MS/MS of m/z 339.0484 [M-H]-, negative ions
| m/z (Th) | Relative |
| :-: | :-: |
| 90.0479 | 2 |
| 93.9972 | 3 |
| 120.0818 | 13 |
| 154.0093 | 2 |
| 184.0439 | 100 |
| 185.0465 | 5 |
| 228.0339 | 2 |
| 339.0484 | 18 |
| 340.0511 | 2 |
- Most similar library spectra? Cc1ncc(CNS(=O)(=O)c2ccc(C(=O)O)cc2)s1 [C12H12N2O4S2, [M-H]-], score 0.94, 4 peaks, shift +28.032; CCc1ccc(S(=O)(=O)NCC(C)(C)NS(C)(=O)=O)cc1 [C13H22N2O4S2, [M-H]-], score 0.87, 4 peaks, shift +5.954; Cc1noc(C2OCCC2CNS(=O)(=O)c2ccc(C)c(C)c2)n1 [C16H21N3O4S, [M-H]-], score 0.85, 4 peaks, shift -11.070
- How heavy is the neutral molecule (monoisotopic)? 340.0551
- Which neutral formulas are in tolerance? C10H13FN2O10 (+0.7 ppm), C14H16N2O4S2 (+1.6 ppm), C18H8N6S (+7.5 ppm), C10H14ClFN4O6 (-8.6 ppm); 120 CHNOPSFCl formulas within 10 ppm
- Proposed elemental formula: C14H16N2O4S2
- Main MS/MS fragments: 184.0439 C8H10NO2S-; 93.9972 CH4NO2S-
- What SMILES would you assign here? Cc1ncc(CN(C)S(=O)(=O)c2ccc(C(=O)O)c(C)c2)s1
- Chemical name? 2-methyl-4-{methyl[(2-methyl-1,3-thiazol-5-yl)methyl]sulfamoyl}benzoic acid
- MS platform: Bruker timsTOF Pro 2
- Which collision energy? 20/40/60 eV combined
- Collision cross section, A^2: 174.2
